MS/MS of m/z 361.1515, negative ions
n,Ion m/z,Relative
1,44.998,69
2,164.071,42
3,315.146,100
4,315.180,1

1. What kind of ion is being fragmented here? [M+HCOO]-
2. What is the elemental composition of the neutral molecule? C16H20N4O3
3. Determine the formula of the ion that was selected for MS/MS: C17H21N4O5-
4. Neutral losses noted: CH2O2 (formic acid from the adduct) to 315.146
5. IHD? 9
6. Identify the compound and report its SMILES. CCc1nn(C)cc1NC(=O)Nc1ccc2c(c1)OC(C)(C)O2
7. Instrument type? Orbitrap ID-X
8. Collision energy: NCE 15
